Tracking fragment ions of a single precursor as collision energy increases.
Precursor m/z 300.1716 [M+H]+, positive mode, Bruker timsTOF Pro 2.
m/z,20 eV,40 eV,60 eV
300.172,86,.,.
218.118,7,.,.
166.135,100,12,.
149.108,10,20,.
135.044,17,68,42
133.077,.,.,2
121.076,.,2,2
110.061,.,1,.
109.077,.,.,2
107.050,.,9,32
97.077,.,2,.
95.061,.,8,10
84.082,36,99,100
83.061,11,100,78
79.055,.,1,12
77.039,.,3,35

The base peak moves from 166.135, C9H16N3+, at the lowest energy to 84.082, C5H10N+, at the highest.
Note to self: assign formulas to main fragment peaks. 166.135 C9H16N3+; 149.108 C9H13N2+; 135.044 C8H7O2+; 107.050 C7H7O+; 95.061 C5H7N2+; 84.082 C5H10N+; 83.061 C4H7N2+; 79.055 C6H7+
Q: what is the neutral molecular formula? C17H21N3O2
Compound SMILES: Cn1nccc1C1CCCCN1C(=O)c1cc(C)ccc1O
Which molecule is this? 4-methyl-2-[2-(1-methyl-1H-pyrazol-5-yl)piperidine-1-carbonyl]phenol
